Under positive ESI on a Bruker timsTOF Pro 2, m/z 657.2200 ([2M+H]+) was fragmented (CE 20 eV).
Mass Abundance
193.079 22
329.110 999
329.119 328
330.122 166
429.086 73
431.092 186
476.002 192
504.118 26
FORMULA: C17H16N2O5
SMILES: O=C(O)C1CN(C(=O)c2ccc(Oc3cccnc3)cc2)CCO1
